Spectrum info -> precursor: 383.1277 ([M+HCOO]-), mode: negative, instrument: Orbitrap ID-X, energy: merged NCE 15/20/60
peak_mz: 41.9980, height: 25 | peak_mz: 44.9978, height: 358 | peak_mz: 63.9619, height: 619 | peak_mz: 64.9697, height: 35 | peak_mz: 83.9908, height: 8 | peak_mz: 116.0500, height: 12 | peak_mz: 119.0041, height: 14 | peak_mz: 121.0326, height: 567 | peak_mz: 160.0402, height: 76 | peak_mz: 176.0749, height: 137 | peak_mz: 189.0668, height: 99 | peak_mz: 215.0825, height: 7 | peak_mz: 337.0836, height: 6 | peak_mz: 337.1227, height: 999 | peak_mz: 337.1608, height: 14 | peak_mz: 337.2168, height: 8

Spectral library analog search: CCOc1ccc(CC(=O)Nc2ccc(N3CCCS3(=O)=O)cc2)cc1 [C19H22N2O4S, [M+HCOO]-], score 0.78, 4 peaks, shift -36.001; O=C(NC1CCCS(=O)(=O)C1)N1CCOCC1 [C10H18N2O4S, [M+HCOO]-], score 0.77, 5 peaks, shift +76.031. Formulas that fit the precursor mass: C9H17ClF2N10 (+0.2 ppm), C19H18F4O (+0.4 ppm), C14H24F2N2OS2 (-0.9 ppm), C16H22N2O4S (-1.6 ppm), C17H23FN2S2 (+2.4 ppm); 34 CHNOPSFCl formulas within 5 ppm. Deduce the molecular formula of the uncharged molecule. C16H22N2O4S. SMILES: CC(C)CS(=O)(=O)C1CN(C(=O)CNC(=O)c2ccccc2)C1.
